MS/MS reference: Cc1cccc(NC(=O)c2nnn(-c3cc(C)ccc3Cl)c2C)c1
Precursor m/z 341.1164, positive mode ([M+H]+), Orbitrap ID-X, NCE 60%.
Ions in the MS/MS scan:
S (above 30% of base peak): 125.0147 [C7H6Cl+], 166.0414, 178.0413 | M (5-30%): 144.0807
